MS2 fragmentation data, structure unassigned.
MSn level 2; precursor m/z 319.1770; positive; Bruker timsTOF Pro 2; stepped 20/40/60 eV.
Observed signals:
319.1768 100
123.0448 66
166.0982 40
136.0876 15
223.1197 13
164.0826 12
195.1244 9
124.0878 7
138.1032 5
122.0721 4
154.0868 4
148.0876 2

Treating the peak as [M+H]+ leaves a neutral of 319.1770 - 1.0073 = 318.1697 Da.
A 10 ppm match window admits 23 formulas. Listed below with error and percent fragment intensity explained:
C9H22N10OS -0.5 ppm, 100%
C16H22N4O3 +1.7 ppm, 100%
C13H23FN4O4 -1.9 ppm, 100%
C14H27N2O4P -3.5 ppm, 100%
C10H23N8O2P +4.9 ppm, 100%
Parsimony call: C16H22N4O3 (+1.7 ppm, RDBE 8) beats C9H22N10OS, which covers the fragments equally but needs more heteroatom kinds.
Major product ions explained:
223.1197 C10H15N4O2+, loss of C6H8O
166.0982 C8H12N3O+, loss of C8H11NO2
164.0826 C8H10N3O+, loss of C8H13NO2
136.0876 C7H10N3+, loss of C9H13NO3
123.0448 C7H7O2+, loss of C9H16N4O
Bond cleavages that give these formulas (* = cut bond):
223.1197 *C(=O)N(C)CC1OCCC1c1nc(C)n[nH]1
166.0982 *CC1OCCC1c1nc(C)n[nH]1
164.0826 *CC1OCCC1c1nc(C)n[nH]1
123.0448 *C(=O)c1cc(C)c(C)o1
Structure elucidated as Cc1n[nH]c(C2CCOC2CN(C)C(=O)c2cc(C)c(C)o2)n1; its formula is C16H22N4O3.
Configuration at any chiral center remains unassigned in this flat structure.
